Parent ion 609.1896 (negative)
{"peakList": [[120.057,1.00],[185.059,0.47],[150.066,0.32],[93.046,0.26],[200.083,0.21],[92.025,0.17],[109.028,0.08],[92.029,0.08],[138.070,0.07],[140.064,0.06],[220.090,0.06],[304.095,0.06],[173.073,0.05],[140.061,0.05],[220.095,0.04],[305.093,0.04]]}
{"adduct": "[2M-H]-", "formula": "C12H14F3N3O3", "smiles": "c1nn(CC)cc1C(=O)N1CC(C(=O)O)C(C(F)(F)F)C1", "instrument": "Bruker timsTOF Pro 2", "collision_energy": "60 eV", "ccs": "221.2"}
